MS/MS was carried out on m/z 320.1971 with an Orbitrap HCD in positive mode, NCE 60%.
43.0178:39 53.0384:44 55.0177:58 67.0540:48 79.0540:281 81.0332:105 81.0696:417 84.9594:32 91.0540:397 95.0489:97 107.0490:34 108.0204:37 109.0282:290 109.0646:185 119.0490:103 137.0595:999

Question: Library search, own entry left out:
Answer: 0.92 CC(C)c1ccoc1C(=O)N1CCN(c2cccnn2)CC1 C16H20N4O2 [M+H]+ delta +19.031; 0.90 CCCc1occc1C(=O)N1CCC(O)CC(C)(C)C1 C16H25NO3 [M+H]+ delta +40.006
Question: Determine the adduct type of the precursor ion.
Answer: [M+H]+
Question: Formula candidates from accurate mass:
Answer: C17H25N3O3 (+0.7 ppm), C10H25N9OS (-1.4 ppm), C14H26FN3O4 (-2.9 ppm), C15H30NO4P (-4.5 ppm), C12H25F4N3O2 (+4.8 ppm); 8 CHNOPSFCl formulas within 5 ppm
Question: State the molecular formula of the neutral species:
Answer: C17H25N3O3
Question: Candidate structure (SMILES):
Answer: CCCc1occc1C(=O)N1CCC(N2CCCNC2=O)CC1
